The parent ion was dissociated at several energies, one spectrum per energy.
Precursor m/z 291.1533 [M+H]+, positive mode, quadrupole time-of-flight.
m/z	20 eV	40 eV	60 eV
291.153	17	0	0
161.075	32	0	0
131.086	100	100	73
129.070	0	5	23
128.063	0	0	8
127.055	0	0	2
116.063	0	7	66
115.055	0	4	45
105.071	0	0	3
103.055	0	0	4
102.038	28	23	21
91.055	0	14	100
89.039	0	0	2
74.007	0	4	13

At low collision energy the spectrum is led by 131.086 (C10H11+); at high energy, 91.055 (C7H7+) takes over.
Peak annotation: 161.075 C6H13N2OS+, 131.086 C10H11+, 129.070 C10H9+, 116.063 C9H8+, 115.055 C9H7+, 102.038 C4H8NS+, 91.055 C7H7+, 74.007 C2H4NS+
Formula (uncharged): C16H22N2OS
Candidate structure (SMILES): Cc1cccc2c1CCC2NC(=O)CC1CSCCN1
